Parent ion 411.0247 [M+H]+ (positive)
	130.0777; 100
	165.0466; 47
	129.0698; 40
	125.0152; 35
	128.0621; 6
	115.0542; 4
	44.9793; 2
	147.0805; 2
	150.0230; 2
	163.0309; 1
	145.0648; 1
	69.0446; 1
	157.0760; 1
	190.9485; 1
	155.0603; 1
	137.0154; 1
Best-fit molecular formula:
C19H17Cl3N2S
What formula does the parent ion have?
C19H18Cl3N2S+
Structure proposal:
Clc1ccc(CCC(Cn2ccnc2)Sc2c(Cl)cccc2Cl)cc1
Proposed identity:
Butoconazole
Which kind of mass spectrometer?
Orbitrap ID-X
Energy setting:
60% (normalized)
